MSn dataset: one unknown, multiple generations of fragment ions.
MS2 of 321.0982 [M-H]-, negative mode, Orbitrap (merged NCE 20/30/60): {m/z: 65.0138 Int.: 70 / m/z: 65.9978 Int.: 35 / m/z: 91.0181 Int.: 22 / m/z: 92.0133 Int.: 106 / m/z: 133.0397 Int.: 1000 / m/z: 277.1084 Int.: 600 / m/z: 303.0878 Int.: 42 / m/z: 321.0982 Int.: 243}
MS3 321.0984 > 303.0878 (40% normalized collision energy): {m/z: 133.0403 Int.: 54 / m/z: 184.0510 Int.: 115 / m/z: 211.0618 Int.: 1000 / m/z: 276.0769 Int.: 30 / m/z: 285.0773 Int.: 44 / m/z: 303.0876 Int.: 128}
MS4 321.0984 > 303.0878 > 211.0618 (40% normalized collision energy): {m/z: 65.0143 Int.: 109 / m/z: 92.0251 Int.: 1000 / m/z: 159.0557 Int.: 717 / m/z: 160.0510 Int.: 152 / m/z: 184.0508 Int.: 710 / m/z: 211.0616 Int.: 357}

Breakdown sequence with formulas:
C17H13N4O3- -(H2O)-> C17H11N4O2- -(C6H4O)-> C11H7N4O-
{"formula": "C17H14N4O3", "smiles": "c1cccc(Nc2ccnc(Nc3cccc(O)c3)n2)c1C(=O)O", "name": "4-anilinopyrimidine 8c"}
